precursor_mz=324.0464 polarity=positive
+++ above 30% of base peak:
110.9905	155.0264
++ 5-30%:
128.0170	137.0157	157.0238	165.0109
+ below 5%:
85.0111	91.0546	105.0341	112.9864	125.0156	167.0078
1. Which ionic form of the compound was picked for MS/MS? [M+H]+
2. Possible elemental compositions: C9H9F3N5O3P (-1.2 ppm), C15H14ClNO3S (+2.6 ppm), C7H9F4N3O7 (+4.5 ppm), C11H18NO4PS2 (-7.3 ppm), C11H10FN7S2 (-9.9 ppm); 88 CHNOPSFCl formulas within 10 ppm
3. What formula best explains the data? C15H14ClNO3S
4. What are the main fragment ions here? 165.0109 C9H6ClO+; 155.0264 C8H8ClO+; 137.0157 C8H6Cl+; 128.0170 C5H6NOS+; 110.9905 C5H3OS+; 91.0546 C7H7+; 85.0111 C4H5S+
5. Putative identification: methyl 3-(2-chlorophenyl)-3-[(thiophen-2-yl)formamido]propanoate
6. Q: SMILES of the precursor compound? COC(=O)CC(NC(=O)c1cccs1)c1ccccc1Cl
7. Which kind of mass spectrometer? Bruker timsTOF Pro 2
8. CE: 40 eV
9. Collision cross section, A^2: 168.3
